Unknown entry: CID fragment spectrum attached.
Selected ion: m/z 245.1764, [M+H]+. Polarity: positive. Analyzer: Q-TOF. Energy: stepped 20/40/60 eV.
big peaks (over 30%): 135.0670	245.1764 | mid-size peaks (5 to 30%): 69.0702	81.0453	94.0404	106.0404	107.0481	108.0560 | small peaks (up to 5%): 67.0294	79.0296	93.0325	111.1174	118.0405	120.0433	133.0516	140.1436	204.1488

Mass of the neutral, [M+H]+ basis: 245.1764 - 1.0073 = 244.1691 Da
Searched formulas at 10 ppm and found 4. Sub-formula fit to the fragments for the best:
C14H20N4 +1.3 ppm, 99%
C11H21FN4O -3.3 ppm, 14%
C13H25ClN2 -6.2 ppm, 9%
C14H20N4 was retained as the molecular formula: +1.3 ppm, RDBE 7, best fragment agreement.
Annotated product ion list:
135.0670 C6H7N4+, loss of C8H14
108.0560 C5H6N3+, loss of C9H15N
107.0481 C5H5N3+, loss of C9H16N
106.0404 C5H4N3+, loss of C9H17N
69.0702 C5H9+, loss of C9H12N4
The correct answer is 5-[cyclooctyl(methyl)amino]pyrazine-2-carbonitrile, C14H20N4, SMILES CN(c1cnc(C#N)cn1)C1CCCCCCC1.
